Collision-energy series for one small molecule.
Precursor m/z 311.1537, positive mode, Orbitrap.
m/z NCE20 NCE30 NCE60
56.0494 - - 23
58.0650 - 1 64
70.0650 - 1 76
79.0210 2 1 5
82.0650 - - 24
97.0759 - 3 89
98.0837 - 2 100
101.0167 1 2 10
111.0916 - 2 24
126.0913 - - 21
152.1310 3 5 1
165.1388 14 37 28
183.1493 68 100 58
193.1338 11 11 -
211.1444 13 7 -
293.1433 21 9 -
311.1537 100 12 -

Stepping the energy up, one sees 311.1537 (C14H23N4O2S+) lose its lead to 98.0837 (C5H10N2+).
Adduct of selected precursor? [M+H]+
Exercise: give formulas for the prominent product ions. 293.1433 C14H21N4OS+; 211.1444 C11H19N2O2+; 193.1338 C11H17N2O+; 183.1493 C10H19N2O+; 165.1388 C10H17N2+; 126.0913 C7H12NO+; 111.0916 C6H11N2+; 98.0837 C5H10N2+
Anyone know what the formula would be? C14H22N4O2S
Any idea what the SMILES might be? O=C(CN1CCN(CC(O)C2CC2)CC1)Nc1nccs1
